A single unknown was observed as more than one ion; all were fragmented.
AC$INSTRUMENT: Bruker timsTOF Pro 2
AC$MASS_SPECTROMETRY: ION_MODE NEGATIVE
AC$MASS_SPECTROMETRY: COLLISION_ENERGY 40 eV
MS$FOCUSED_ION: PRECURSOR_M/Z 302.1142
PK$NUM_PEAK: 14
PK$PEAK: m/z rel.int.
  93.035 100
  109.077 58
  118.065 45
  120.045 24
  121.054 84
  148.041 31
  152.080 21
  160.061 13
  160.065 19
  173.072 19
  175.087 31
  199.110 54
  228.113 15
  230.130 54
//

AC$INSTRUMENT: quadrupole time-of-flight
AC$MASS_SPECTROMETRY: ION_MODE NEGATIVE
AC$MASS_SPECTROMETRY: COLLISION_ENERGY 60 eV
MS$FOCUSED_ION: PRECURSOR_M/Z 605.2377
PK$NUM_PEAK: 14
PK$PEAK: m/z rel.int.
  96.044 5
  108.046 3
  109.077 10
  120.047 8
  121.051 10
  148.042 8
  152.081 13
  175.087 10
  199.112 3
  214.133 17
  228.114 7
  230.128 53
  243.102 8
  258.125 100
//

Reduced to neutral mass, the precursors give 303.1215 from 302.1142 as [M-H]-, 303.1225 from 605.2377 as [2M-H]-.
FORMULA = C15H17N3O4
FRAGMENTS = from the [2M-H]- precursor, 148.042 C8H6NO2-; 120.047 C7H6NO-; 109.077 C6H9N2-; 108.046 C6H6NO-
SMILES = CCc1nn(C)cc1C(=O)N1CCc2occc2C1C(=O)O
